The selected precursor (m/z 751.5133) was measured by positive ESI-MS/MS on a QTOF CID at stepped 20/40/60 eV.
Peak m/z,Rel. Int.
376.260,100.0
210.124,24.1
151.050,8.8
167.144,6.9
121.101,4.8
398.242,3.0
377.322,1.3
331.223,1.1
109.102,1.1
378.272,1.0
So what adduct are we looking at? [2M+H]+. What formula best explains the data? C21H33N3O3. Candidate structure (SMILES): CCCN(C(=O)c1cn2c(n1)COCC2)C1CC(OCC)C12CCCCC2. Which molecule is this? N-{3-ethoxyspiro[3.5]nonan-1-yl}-N-propyl-5H,6H,8H-imidazo[2,1-c][1,4]oxazine-2-carboxamide.
